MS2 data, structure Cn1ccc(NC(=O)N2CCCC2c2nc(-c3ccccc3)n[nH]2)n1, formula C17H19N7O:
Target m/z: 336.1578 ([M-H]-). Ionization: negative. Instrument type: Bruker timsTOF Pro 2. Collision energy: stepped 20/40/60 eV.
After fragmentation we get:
169.0518/9% [C9H5N4-]
185.0830/8% [C10H9N4-]
213.1147/100% [C12H13N4-]
